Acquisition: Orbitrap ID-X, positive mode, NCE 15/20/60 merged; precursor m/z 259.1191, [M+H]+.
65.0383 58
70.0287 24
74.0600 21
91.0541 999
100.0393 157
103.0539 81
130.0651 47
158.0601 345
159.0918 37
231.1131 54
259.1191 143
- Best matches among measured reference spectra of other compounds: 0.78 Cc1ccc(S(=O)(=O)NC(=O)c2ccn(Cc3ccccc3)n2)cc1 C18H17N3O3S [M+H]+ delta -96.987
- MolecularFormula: C13H14N4O2
- In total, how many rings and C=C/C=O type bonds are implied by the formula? 9
- Putative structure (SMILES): O=C(c1cn(Cc2ccccc2)nn1)N1CC(O)C1
